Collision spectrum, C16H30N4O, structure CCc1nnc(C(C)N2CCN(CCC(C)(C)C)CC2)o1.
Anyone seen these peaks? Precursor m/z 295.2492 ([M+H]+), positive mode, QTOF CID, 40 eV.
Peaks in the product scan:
mass/charge;abundance %;assignment
84.0808;66;C5H10N+
97.0760;3;C5H9N2+
112.0997;11;C6H12N2+
126.1152;4;C7H14N2+
140.1437;47;C9H18N+
141.1395;40;C8H17N2+
168.1628;5;C10H20N2+
182.1780;3;C11H22N2+
197.2018;100;C12H25N2+
